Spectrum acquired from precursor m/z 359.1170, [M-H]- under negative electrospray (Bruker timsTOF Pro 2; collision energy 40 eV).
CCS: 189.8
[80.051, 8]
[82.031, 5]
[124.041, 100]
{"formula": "C19H21ClN2O3", "smiles": "Cc1cc(O)cc(=O)n1CCC(=O)NC(c1ccc(Cl)cc1)C1CC1"}
